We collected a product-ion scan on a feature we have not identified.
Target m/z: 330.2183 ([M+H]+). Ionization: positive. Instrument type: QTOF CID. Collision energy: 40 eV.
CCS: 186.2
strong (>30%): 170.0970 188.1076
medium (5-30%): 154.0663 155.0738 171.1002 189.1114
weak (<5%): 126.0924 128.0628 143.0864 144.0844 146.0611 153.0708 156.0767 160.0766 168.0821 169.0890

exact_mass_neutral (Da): 329.2103
Which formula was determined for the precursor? C19H28N3O2+
Give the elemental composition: C19H27N3O2
In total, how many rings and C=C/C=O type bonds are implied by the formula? 8
Molecular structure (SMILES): Cc1ccc(N2CCCC2)c(C(=O)NC2CCC(=O)NC2(C)C)c1
Molecule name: N-(2,2-dimethyl-6-oxopiperidin-3-yl)-5-methyl-2-(pyrrolidin-1-yl)benzamide
